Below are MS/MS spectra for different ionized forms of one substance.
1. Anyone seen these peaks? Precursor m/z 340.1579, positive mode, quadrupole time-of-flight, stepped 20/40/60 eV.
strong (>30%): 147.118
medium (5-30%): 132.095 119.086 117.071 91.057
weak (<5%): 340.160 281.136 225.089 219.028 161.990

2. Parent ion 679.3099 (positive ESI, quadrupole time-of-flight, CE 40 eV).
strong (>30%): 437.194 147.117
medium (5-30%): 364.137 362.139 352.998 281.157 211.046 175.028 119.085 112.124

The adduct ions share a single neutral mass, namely 339.1506 from 340.1579 as [M+H]+; 339.1513 from 679.3099 as [2M+H]+.
{"formula": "C17H25NO4S", "fragments": "from the [2M+H]+ precursor, 147.117 C11H15+, 119.085 C9H11+", "smiles": "O=S1(=O)CCN(CC(=O)OCc2ccc(C(C)(C)C)cc2)CC1", "name": "(4-tert-butylphenyl)methyl 2-(1,1-dioxo-1lambda6-thiomorpholin-4-yl)acetate"}
